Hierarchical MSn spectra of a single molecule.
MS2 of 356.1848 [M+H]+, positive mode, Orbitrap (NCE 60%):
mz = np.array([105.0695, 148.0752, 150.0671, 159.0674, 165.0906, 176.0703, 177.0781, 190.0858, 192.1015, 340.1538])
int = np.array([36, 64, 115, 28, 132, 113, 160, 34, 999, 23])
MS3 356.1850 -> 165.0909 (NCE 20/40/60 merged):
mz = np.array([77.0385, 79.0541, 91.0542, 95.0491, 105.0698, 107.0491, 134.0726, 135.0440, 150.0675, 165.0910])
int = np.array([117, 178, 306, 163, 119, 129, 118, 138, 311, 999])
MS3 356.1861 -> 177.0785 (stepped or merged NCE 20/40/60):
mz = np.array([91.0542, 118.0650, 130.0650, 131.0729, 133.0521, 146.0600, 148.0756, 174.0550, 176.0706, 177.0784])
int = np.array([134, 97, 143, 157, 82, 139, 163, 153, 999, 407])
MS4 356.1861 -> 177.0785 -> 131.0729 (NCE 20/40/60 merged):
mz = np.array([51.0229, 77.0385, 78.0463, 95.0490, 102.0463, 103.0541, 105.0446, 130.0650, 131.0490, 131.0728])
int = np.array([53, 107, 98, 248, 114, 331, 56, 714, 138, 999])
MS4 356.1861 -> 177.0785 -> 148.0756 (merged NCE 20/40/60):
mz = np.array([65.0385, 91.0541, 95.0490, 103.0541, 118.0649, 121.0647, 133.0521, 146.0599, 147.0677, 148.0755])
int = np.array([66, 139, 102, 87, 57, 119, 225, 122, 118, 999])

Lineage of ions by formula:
C21H26NO4+ -(C11H13NO2)-> C10H13O2+
C21H26NO4+ -(C11H15O2)-> C10H11NO2+ -(CH2O2)-> C9H9N+
C21H26NO4+ -(C11H15O2)-> C10H11NO2+ -(CHO)-> C9H10NO+
{"formula": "C21H25NO4", "smiles": "COc1cc2c(cc1OC)C1Cc3ccc(OC)c(OC)c3CN1CC2", "name": "D-Tetrahydropalmatine", "main_family": "Papaveraceae"}
